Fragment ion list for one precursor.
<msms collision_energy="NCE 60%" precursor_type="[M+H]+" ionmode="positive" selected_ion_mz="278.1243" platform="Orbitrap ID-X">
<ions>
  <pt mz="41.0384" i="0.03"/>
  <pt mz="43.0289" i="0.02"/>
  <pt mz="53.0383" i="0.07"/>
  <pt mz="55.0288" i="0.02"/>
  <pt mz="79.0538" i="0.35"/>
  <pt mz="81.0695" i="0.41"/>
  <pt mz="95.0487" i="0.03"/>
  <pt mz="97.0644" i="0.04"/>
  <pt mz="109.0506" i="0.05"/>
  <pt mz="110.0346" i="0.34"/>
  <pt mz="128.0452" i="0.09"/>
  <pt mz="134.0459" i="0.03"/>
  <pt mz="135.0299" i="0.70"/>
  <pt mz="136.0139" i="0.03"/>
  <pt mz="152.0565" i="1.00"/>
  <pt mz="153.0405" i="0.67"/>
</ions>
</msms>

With [M+H]+ as the ion type, we get M = 278.1243 - 1.0073 = 277.1170.
My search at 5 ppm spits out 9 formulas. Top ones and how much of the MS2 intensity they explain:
C12H23NO2S2 0.0 ppm, 24%
C10H17F2N5S -0.9 ppm, 25%
C7H16ClN9O +1.4 ppm, 35%
C12H15N5O3 -1.7 ppm, 100%
C11H19NO7 +3.1 ppm, 24%
Given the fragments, C12H15N5O3 is the most plausible formula (-1.7 ppm; RDBE 8).
With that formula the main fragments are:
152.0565 C5H6N5O+, loss of C7H10O2; protonated guanine
135.0299 C5H3N4O+, loss of C7H13NO2
81.0695 C6H9+, loss of C6H7N5O3
79.0538 C6H7+, loss of C6H9N5O3
53.0383 C4H5+, loss of C8H11N5O3
The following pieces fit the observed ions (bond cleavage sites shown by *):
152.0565 *n1cnc2c(=O)nc(N)[nH]c21
135.0299 *c1nc(=O)c2ncn(*)c2[nH]1
Can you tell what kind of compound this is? Nucleoside and nucleotide analogues
Compound: Entecavir. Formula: C12H15N5O3. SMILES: C=C1C(CO)C(O)CC1n1cnc2c(=O)nc(N)[nH]c21.
